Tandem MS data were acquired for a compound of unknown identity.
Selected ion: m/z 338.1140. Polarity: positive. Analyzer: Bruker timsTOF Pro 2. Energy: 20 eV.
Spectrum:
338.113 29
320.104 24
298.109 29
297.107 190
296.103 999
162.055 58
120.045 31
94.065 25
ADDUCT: [M+H]+
NEUTRAL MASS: 337.1063
PRECURSOR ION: C18H16N3O4+
FRAGMENTS: 296.103 C16H14N3O3+; 162.055 C9H8NO2+; 120.045 C7H6NO+
NEUTRAL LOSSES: C2H2O (ketene) to 296.103
FORMULA: C18H15N3O4
RDBE: 13
GROUPS: amide, imide, benzene ring
SMILES: c1c(NC(=O)c2cccc(NC(C)=O)c2)ccc2c1C(=O)N(C)C2=O
